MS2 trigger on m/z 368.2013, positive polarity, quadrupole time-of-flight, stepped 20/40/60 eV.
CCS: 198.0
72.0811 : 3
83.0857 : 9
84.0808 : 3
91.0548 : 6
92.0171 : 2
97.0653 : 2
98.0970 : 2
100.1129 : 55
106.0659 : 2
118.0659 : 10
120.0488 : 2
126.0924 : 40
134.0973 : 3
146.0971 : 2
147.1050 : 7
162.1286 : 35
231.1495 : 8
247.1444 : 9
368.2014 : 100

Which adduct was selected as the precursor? [M+H]+. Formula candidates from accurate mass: C13H24F3N7O2 (-0.9 ppm), C18H29N3O3S (+2.9 ppm), C19H22FN7 (+5.3 ppm); 43 CHNOPSFCl formulas within 10 ppm. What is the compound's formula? C18H29N3O3S. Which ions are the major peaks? 231.1495 C14H19N2O+, 126.0924 C7H12NO+, 118.0659 C8H8N+, 100.1129 C6H14N+, 83.0857 C6H11+. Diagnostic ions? 91.0548 = benzyl/tropylium, 84.0808 = tetrahydropyridinium (piperidine type). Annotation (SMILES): CCN(CC)S(=O)(=O)c1ccc(CNC(=O)N2CCC(C)CC2)cc1.
